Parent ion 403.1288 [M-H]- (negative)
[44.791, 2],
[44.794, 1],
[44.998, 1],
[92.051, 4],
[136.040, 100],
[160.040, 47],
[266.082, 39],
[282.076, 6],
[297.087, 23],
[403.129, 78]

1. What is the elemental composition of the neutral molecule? C23H20N2O5
2. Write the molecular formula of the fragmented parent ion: C23H19N2O5-
3. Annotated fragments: 297.087 C16H13N2O4-, 282.076 C16H12NO4-, 266.082 C16H12NO3-, 160.040 C9H6NO2-, 136.040 C7H6NO2-
4. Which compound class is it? Organic acids and derivatives > Carboxylic acids and derivatives > Amino acids, peptides, and analogues
5. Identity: bentiromide
6. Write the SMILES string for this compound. O=C(O)c1ccc(NC(=O)C(Cc2ccc(O)cc2)NC(=O)c2ccccc2)cc1
7. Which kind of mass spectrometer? Orbitrap ID-X
8. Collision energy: 20% (normalized)
